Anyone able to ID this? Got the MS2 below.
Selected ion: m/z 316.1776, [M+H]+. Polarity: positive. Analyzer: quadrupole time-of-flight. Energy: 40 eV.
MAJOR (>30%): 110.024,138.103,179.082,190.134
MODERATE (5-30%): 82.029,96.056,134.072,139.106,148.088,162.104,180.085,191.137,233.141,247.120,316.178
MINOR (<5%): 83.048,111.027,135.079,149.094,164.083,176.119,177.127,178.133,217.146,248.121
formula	C16H21N5O2
smiles	Cc1cc(C(=O)N2CCCC2c2nnc3n2CCCCC3)on1
